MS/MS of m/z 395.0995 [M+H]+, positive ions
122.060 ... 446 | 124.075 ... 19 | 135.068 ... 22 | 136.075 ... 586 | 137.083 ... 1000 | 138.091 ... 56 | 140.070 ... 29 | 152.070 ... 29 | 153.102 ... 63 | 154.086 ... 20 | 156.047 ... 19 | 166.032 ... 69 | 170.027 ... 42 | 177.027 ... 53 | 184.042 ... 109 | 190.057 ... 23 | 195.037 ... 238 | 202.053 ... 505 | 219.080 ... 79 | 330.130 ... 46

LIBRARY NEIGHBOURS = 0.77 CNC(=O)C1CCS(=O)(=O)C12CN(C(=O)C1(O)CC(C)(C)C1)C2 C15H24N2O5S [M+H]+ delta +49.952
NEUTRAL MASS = 394.0923
FORMULA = C14H17F3N4O4S
PRECURSOR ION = C14H18F3N4O4S+
SMILES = CNC(=O)C1CCS(=O)(=O)C12CN(C(=O)c1n[nH]c(C(F)(F)F)c1C)C2
INSTRUMENT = Orbitrap ID-X
COLLISION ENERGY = NCE 30%
